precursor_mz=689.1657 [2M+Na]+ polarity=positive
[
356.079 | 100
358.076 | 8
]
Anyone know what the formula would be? C16H16ClN3O3. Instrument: Bruker timsTOF Pro 2. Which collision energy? 60 eV. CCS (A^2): 255.3.
